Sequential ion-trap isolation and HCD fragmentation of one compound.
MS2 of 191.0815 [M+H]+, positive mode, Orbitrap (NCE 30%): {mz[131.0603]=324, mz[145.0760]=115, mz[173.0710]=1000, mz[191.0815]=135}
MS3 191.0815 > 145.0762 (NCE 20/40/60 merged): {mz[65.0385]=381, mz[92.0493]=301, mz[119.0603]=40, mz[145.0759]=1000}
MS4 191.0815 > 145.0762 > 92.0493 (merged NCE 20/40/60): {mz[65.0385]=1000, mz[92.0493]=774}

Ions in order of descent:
C10H11N2O2+ -(CH2O2)-> C9H9N2+ -(C3H3N)-> C6H6N+
Q: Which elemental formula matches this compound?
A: C10H10N2O2
Q: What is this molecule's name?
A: Procodazole
Q: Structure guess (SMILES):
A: O=C(O)CCc1nc2ccccc2[nH]1
